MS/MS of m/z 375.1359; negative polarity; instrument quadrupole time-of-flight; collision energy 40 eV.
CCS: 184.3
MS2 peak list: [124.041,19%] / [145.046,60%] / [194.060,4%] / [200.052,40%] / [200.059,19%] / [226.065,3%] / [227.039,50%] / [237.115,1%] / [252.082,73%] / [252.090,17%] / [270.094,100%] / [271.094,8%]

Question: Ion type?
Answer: [M+HCOO]-
Question: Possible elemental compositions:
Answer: C14H18N8S (+0.6 ppm), C18H19FN2O3 (-0.8 ppm), C12H27ClN2O4S (-0.9 ppm), C12H21F3N2O5 (-7.8 ppm), C14H25ClF2O4 (-9.8 ppm); 60 CHNOPSFCl formulas within 10 ppm
Question: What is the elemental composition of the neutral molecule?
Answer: C18H19FN2O3
Question: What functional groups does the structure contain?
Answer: amide, alcohol, benzene ring, piperidine, aryl fluoride
Question: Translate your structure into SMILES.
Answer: C(C(N)=O)C1(O)CCCN(C(=O)c2ccc(F)c3ccccc23)C1
Question: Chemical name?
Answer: 2-[1-(4-fluoronaphthalene-1-carbonyl)-3-hydroxypiperidin-3-yl]acetamide
